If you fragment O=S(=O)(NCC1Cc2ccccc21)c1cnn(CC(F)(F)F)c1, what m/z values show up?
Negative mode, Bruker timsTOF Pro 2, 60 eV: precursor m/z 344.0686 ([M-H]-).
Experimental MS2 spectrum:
149.0334:522 130.0658:165 129.0281:163 109.0208:551 109.0029:120 108.0124:191 107.0054:141 89.0150:179 88.0065:999 82.0105:177 77.9655:296 68.9953:100
Ion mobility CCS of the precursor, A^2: 178.0
